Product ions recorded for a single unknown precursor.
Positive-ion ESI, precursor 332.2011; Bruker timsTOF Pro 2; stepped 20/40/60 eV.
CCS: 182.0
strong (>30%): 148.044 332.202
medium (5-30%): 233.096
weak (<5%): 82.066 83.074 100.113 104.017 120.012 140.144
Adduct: [M+H]+
Molecular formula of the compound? C15H29N3O3S
Propose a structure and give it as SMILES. C1CN(C(C)CNC(=O)CN2CCS(=O)(=O)CC2)CCC1C
